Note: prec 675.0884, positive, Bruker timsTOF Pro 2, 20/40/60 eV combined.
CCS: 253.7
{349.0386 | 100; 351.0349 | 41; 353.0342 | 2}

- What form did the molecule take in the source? [2M+Na]+
- How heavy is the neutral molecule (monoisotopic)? 326.0492
- Which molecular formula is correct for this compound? C14H15ClN2O3S
